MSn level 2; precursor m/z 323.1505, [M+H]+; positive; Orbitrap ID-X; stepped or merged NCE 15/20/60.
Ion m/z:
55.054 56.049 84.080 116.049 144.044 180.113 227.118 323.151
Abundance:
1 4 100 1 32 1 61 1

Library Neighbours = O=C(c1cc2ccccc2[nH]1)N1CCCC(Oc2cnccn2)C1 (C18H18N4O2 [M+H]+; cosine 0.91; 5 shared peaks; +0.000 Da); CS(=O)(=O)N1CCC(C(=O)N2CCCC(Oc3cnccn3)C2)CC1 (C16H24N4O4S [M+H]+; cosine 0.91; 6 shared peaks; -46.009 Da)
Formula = C18H18N4O2
Precursor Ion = C18H19N4O2+
Smiles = C1CC(Oc2cccnn2)CN(C(=O)c2c[nH]c3ccccc23)C1
